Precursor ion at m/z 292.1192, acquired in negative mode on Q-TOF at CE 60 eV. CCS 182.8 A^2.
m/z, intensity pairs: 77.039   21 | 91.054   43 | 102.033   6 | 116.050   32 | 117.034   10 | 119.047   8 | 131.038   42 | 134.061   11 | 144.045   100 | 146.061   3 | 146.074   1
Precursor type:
[M-H]-
What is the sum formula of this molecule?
C15H19NO5
Top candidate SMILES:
O=C(O)CNC(=O)c1ccccc1COC1CCOCC1
